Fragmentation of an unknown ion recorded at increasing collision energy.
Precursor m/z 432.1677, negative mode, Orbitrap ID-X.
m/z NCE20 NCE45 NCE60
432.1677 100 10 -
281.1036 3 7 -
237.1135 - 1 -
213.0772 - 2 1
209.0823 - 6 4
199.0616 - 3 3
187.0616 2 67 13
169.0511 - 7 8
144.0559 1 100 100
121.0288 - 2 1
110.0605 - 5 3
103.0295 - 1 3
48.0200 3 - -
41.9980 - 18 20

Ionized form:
[M-H]-
Molecular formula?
C23H23N5O4
Name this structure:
N-[(2H-1,3-BENZODIOXOL-5-YL)METHYL]-1-[5-(PYRIDIN-4-YL)-1H-PYRAZOLE-3-CARBONYL]PIPERIDINE-3-CARBOXAMIDE
Proposed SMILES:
N(Cc1ccc2c(c1)OCO2)C(=O)C1CCCN(C(=O)c2cc(-c3ccncc3)n[nH]2)C1
